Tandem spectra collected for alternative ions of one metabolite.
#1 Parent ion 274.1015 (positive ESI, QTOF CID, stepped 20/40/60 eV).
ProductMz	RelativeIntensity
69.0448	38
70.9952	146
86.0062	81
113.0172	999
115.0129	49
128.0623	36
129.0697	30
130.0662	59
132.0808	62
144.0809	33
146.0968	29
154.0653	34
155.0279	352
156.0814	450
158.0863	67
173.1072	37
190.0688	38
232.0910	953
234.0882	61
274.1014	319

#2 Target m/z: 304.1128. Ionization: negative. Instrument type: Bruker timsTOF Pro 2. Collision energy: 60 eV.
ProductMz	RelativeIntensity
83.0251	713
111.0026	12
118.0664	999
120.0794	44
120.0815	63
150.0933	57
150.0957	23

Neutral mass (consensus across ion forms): 305.1204 from 274.1015 as [M+H-CH3OH]+, 305.1201 from 304.1128 as [M-H]-
Question: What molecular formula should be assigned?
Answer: C15H19N3O2S
Question: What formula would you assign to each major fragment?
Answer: from the [M+H-CH3OH]+ precursor, 232.0910 C12H14N3S+; 155.0279 C6H7N2OS+; 132.0808 C9H10N+; 113.0172 C4H5N2S+; 86.0062 C3H4NS+
Question: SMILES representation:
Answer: c1ccc(C(C)OC)cc1NCc1csc(NC(C)=O)n1
